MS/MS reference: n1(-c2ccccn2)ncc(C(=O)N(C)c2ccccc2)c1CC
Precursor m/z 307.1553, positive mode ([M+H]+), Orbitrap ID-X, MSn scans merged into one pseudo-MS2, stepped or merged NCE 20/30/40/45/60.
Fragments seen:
strong (>30%): 78.0337 96.0442 106.0649 145.0759 172.0868 200.0817
medium (5-30%): 77.0384 307.1549
